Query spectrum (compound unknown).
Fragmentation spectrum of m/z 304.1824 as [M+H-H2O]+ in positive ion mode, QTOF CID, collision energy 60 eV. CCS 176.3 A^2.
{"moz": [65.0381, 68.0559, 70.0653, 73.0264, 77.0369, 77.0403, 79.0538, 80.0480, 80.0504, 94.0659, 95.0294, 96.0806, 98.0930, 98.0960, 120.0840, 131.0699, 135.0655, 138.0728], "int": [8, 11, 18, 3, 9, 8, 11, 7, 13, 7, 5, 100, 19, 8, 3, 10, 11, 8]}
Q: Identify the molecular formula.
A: C17H24FN3O2
Q: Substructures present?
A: amide, alcohol, tertiary amine, aniline nitrogen, benzene ring, piperidine, piperazine
Q: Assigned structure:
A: C1CN(C(=O)CN2CCCC(O)C2)CCN1c1ccccc1F
